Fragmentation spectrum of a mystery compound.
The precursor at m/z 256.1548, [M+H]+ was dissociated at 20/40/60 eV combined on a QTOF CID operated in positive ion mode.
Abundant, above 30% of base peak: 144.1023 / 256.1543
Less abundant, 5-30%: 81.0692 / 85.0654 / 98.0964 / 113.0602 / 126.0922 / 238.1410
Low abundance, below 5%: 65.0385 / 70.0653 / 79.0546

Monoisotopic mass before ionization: 255.1471. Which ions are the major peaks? 144.1023 C7H14NO2+; 126.0922 C7H12NO+; 98.0964 C6H12N+. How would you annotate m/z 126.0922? C7H12NO+. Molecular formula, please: C13H21NO4. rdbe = 4. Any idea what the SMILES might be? CC1CCC(C(=O)O)CN1C(=O)C1CCCOC1.
